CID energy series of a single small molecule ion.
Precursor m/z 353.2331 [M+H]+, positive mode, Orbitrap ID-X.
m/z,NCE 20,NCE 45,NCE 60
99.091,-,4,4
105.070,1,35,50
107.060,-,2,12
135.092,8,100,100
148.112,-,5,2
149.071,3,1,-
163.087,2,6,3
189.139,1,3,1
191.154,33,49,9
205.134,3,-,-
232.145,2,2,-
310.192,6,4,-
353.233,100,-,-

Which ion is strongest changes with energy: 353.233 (C21H29N4O+) at the low end, 135.092 (C8H11N2+) at the high end.
Question: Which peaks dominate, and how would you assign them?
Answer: 191.154 C12H19N2+, 135.092 C8H11N2+, 107.060 C6H7N2+, 105.070 C8H9+
Question: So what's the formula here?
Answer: C21H28N4O
Question: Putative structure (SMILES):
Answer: O=C(Cc1cnn2c1CCCC2)N1CCN(CCc2ccccc2)CC1
